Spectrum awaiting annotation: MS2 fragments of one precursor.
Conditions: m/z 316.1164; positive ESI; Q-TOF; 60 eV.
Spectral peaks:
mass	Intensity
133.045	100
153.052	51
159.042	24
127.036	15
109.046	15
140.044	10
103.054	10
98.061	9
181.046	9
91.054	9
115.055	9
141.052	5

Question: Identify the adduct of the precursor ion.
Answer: [M+H]+
Question: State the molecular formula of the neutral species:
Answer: C15H16F3NO3
Question: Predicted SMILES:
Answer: O=C(CCc1cccc(C(F)(F)F)c1)NC1CC(C(=O)O)C1
